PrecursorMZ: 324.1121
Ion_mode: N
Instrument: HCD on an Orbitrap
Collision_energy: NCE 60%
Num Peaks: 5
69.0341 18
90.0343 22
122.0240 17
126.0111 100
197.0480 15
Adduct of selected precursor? [M-H]-. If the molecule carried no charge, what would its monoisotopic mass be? 325.1193. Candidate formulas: C15H20ClN3O3 (+0.2 ppm), C11H18F3N5OS (+3.0 ppm), C13H24FNO3S2 (+3.7 ppm), C13H19N5O3S (-4.6 ppm); 22 CHNOPSFCl formulas within 5 ppm. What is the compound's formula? C15H20ClN3O3. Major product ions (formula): 197.0480 C9H10ClN2O-, 126.0111 C6H5ClN-, 90.0343 C6H4N-, 69.0341 C4H5O-. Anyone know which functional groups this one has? amide; alcohol; tertiary amine; benzene ring; piperidine; aryl chloride. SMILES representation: CC(C(=O)Nc1ccccc1Cl)N1CCC(O)(C(N)=O)CC1. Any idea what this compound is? 1-{1-[(2-chlorophenyl)carbamoyl]ethyl}-4-hydroxypiperidine-4-carboxamide.
